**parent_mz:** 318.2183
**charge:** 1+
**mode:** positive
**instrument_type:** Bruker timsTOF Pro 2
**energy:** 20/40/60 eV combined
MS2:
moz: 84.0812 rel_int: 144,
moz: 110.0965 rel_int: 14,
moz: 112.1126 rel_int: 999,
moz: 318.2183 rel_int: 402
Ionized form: [M+H]+. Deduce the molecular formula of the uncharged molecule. C18H27N3O2. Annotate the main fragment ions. 112.1126 C7H14N+, 84.0812 C5H10N+. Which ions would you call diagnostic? 84.0812 = tetrahydropyridinium (piperidine type). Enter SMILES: CCN1CCCCC1C(=O)NCCc1cccc(C(=O)NC)c1.
